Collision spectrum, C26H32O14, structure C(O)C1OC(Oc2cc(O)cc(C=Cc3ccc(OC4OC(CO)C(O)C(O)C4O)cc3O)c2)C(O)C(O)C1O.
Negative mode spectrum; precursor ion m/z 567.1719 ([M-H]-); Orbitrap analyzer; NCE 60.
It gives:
-----
{157.066, 14}
{159.045, 22}
{175.076, 62}
{181.066, 14}
{185.024, 11}
{199.076, 58}
{201.055, 30}
{225.055, 64}
{243.066, 100}
-----
